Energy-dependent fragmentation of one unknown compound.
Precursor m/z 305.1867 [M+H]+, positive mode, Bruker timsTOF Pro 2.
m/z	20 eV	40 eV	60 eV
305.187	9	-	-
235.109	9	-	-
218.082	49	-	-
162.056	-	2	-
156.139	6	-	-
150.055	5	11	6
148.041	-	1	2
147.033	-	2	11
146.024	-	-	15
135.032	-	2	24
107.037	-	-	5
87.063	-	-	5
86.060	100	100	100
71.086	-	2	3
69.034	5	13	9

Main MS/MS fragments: 218.082 C12H12NO3+; 150.055 C8H8NO2+; 147.033 C8H5NO2+; 146.024 C8H4NO2+; 135.032 C7H5NO2+; 86.060 C4H8NO+; 69.034 C4H5O+
Write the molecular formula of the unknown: C17H24N2O3
Which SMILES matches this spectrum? CCC(C)(C)NC(=O)CCCOc1ccc(C#N)cc1OC
Library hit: 4-(4-cyano-2-methoxyphenoxy)-N-(2-methylbutan-2-yl)butanamide
